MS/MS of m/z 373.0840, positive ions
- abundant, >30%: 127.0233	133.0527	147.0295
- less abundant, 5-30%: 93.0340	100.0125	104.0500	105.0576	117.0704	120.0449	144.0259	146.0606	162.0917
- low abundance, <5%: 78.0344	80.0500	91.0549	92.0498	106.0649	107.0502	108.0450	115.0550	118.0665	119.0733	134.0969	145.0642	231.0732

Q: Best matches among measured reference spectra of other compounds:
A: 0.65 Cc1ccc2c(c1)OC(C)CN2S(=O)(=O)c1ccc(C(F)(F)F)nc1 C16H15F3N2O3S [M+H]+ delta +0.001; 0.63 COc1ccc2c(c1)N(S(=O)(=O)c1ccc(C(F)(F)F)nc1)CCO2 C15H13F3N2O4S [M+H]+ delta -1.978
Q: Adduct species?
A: [M+H]+
Q: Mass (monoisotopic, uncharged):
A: 372.0755
Q: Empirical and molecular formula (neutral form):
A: C16H15F3N2O3S
Q: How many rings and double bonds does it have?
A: 9
Q: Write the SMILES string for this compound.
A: CCC1CN(S(=O)(=O)c2ccc(C(F)(F)F)nc2)c2ccccc2O1
Q: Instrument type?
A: Bruker timsTOF Pro 2
Q: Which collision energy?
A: 60 eV
